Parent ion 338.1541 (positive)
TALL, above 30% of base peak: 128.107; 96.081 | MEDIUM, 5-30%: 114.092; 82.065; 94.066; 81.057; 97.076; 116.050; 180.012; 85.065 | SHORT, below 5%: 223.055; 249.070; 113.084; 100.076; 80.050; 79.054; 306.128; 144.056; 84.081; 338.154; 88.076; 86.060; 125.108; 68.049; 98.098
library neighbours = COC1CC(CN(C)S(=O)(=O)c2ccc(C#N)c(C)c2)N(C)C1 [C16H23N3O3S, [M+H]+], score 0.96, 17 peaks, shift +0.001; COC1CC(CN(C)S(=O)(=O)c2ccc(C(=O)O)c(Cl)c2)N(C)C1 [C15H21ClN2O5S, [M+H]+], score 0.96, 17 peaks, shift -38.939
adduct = [M+H]+
formula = C16H23N3O3S
rdbe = 7
groups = methoxy, tertiary amine, nitrile, sulfonamide, benzene ring, pyrrolidine
name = 2-cyano-N-{[(2S,4S)-4-methoxy-1-methylpyrrolidin-2-yl]methyl}-N,3-dimethylbenzene-1-sulfonamide
smiles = COC1CC(CN(C)S(=O)(=O)c2cccc(C)c2C#N)N(C)C1
instrument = Bruker timsTOF Pro 2
collision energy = 40 eV
ccs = 170.7
